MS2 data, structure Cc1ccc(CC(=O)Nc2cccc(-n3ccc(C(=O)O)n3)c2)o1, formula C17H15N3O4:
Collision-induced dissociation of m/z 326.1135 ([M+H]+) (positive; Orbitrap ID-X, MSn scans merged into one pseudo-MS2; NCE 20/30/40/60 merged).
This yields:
326.1137	26
308.1033	4
230.0561	12
226.0613	3
214.0613	5
203.0687	2
186.0661	3
159.0551	2
156.0553	2
142.0523	5
131.0601	3
129.0444	2
95.0491	100
67.0541	4
65.0385	3
43.0179	15
